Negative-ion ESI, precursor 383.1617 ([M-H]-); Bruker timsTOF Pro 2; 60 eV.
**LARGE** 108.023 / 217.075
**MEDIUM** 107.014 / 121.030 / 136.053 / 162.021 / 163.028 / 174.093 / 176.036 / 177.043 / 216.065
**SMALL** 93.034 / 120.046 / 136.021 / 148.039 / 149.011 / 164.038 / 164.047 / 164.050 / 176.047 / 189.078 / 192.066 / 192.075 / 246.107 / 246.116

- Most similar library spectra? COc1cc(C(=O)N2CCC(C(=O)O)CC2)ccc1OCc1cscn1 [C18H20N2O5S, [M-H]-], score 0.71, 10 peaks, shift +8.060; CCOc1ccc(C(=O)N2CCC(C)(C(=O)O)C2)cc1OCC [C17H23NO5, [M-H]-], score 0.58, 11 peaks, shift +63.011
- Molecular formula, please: C21H24N2O5
- Predicted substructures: carboxylic acid, amide, benzene ring, pyridine, piperidine
- Molecular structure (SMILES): CCOc1cc(C(=O)N2CCC(C(=O)O)CC2)ccc1OCc1cccnc1
